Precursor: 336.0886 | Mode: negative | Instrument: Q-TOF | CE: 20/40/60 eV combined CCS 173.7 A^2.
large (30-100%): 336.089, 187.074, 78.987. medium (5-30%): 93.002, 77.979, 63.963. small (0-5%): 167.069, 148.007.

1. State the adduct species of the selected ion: [M-H]-
2. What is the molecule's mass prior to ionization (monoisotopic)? 337.0959
3. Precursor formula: C14H17F3NO3S-
4. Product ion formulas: 187.074 C10H10F3-; 93.002 C2H5O2S-; 78.987 CH3O2S-
5. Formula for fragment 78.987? CH3O2S-
6. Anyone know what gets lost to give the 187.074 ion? C4H7NO3S
7. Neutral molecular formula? C14H18F3NO3S
8. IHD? 5
9. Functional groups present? amide, benzene ring, trifluoromethyl
10. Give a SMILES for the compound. CC(C)(C(=O)NCCS(C)(=O)=O)c1cccc(C(F)(F)F)c1
